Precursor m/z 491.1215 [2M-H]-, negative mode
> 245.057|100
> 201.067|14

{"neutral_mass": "246.0641", "formula": "C12H10N2O4", "precursor_ion": "C24H19N4O8-", "fragments": "245.057 C12H9N2O4-, 201.067 C11H9N2O2-", "smiles": "O=C(O)c1cc(-c2ccc3c(c2)OCCO3)[nH]n1", "name": "5-(2,3-dihydro-1,4-benzodioxin-6-yl)-1H-pyrazole-3-carboxylic acid", "instrument": "Bruker timsTOF Pro 2", "collision_energy": "20 eV", "ccs": "232.5"}
